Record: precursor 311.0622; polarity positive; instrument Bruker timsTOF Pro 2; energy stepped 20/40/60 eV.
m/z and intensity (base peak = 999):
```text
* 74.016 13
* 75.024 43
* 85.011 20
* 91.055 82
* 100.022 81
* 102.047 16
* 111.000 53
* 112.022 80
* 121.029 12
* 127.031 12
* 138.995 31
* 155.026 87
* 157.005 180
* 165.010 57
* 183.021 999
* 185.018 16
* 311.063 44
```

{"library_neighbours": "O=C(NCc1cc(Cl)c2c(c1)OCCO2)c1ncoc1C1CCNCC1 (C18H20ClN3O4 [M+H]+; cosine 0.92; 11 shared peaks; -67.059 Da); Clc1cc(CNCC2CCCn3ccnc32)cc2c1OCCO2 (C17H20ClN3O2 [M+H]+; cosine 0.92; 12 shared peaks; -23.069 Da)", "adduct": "[M+H]+", "candidate_formulas": "C10H18Cl2F2O4 (-0.3 ppm), C14H15ClN2O2S (+2.1 ppm), C12H8F6N2O (+2.7 ppm); 84 CHNOPSFCl formulas within 10 ppm", "formula": "C14H15ClN2O2S", "diagnostic_ions": "91.055 = benzyl/tropylium", "smiles": "Cc1ncsc1CNCc1cc(Cl)c2c(c1)OCCO2", "name": "[(8-chloro-2,3-dihydro-1,4-benzodioxin-6-yl)methyl][(4-methyl-1,3-thiazol-5-yl)methyl]amine"}
